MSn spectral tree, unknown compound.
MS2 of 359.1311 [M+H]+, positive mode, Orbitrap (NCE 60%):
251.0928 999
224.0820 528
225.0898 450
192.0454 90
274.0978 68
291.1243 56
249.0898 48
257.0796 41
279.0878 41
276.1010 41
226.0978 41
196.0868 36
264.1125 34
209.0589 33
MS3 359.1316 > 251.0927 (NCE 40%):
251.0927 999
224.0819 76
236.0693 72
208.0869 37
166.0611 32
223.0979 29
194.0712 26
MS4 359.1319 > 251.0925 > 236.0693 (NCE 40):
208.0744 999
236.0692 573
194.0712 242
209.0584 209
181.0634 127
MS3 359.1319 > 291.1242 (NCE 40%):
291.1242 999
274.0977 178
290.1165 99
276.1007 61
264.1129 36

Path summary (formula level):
C18H17F2N4O2+ -(C4H6F2O)-> C14H11N4O+ -(CH3)-> C13H8N4O+
C18H17F2N4O2+ -(CH2F2O)-> C17H15N4O+
Formula: C18H16F2N4O2
Smiles: Cn1c(=O)[nH]c2ncc(-c3cccc(C(=O)NC4(C(F)F)CC4)c3)cc21
